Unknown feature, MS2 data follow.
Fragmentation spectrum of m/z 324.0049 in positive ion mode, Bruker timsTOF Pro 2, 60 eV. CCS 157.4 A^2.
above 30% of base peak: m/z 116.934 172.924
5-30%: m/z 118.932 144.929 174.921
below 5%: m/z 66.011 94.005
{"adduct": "[M+H]+", "precursor_ion": "C11H13BrF2NO3+", "formula": "C11H12BrF2NO3", "rdbe": "5", "groups": "amide, alcohol, piperidine, furan, aryl bromide", "smiles": "O=C(c1ccc(Br)o1)N1CCC(F)(F)C(CO)C1"}
